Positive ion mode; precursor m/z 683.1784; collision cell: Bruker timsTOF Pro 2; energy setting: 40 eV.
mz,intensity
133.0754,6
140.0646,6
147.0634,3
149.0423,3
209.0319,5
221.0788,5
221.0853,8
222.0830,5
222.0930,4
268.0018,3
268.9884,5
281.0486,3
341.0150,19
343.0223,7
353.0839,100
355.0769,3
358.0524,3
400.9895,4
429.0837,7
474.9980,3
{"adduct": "[2M+Na]+", "formula": "C13H13F3N4O3", "fragments": "133.0754 C8H9N2+", "groups": "amide, pyridine, trifluoromethyl", "smiles": "Cc1noc(C(C)NC(=O)c2ccc(OCC(F)(F)F)nc2)n1"}
